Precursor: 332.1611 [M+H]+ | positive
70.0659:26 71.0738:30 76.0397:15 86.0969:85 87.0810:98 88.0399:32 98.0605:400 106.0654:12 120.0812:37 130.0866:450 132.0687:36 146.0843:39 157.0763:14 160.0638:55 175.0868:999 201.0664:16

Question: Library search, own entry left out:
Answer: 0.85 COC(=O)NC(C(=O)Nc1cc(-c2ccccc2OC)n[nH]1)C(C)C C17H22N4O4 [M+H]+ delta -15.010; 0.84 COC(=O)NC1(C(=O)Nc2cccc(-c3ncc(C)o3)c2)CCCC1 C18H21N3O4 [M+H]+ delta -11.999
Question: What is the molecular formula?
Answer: C17H21N3O4
Question: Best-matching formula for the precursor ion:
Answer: C17H22N3O4+
Question: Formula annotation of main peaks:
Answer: 175.0868 C10H11N2O+, 130.0866 C6H12NO2+, 98.0605 C5H8NO+, 87.0810 C5H11O+, 86.0969 C5H12N+
Question: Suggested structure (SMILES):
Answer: COC(=O)NC(C(=O)Nc1cccc(-c2ncco2)c1C)C(C)C
Question: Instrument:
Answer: Bruker timsTOF Pro 2
Question: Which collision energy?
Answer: 40 eV
Question: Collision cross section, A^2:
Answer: 172.2
